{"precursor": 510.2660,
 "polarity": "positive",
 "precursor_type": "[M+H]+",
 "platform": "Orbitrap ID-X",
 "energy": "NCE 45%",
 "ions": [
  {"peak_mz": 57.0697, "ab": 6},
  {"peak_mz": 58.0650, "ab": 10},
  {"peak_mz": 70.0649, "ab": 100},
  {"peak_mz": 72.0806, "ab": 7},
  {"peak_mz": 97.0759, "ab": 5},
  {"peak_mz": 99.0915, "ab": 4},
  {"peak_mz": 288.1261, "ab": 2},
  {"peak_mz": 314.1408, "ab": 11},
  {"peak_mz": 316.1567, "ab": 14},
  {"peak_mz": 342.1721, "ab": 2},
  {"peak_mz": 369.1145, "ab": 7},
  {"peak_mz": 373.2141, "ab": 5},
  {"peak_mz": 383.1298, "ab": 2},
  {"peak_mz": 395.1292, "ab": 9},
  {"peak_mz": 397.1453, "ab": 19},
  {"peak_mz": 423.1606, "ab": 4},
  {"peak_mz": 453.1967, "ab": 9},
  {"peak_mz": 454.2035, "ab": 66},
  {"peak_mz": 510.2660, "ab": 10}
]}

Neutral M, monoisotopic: 509.2573. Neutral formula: C26H35N7O2S. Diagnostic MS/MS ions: 57.0697 = butyl cation. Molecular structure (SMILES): c1cc(N2CCN(C)CC2)ccc1Nc1ncc(C)c(Nc2cccc(S(=O)(=O)NC(C)(C)C)c2)n1.
